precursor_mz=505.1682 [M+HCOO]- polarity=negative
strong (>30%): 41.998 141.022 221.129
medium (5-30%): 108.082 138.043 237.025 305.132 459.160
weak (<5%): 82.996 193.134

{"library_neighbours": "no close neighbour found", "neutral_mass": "460.1700", "formula": "C23H29ClN4O2S", "fragments": "221.129 C12H17N2O2-; 141.022 C6H6ClN2-; 41.998 CNO-", "smiles": "Cc1ncc(Cl)cc1NCc1ccc(C(=O)NC(CC2CCCC2)C(=O)NC2CC2)s1", "instrument": "Orbitrap ID-X, MSn scans merged into one pseudo-MS2", "collision_energy": "stepped or merged NCE 15/20/40/60"}
